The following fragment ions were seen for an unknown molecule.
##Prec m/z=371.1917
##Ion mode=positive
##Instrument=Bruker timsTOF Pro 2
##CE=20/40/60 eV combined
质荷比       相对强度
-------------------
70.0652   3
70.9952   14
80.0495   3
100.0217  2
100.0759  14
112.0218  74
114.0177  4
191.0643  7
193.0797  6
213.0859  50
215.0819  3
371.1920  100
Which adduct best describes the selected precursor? [M+H]+. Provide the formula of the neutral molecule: C17H27FN4O2S. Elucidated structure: Cc1nc(CN2CC(F)CC2CN(C)C(=O)C2CN(C)CCO2)cs1.
